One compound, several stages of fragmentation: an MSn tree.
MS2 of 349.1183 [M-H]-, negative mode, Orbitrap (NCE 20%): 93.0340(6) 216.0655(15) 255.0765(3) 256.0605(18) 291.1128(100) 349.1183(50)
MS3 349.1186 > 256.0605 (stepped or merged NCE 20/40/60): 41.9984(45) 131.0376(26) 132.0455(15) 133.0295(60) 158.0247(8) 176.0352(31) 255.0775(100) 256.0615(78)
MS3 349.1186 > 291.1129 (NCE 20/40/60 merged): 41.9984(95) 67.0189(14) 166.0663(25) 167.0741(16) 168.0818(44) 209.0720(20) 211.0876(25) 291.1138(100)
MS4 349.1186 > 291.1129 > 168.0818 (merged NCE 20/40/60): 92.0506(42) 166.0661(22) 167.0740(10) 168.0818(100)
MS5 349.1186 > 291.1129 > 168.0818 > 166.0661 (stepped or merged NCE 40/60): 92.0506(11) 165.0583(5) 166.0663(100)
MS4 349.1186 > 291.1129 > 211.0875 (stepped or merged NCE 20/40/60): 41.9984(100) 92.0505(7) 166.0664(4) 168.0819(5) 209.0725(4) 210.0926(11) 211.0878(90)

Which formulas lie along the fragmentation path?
C20H17N2O4- -(C6H7N)-> C14H10NO4-
C20H17N2O4- -(C2H2O2)-> C18H15N2O2- -(C5H4O)-> C13H11N2O-
Formula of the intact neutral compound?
C20H18N2O4
Give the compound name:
N-(2-furylmethyl)-3-[(phenoxyacetyl)amino]benzamide
Report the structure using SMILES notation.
O=C(COc1ccccc1)Nc1cccc(C(=O)NCc2ccco2)c1
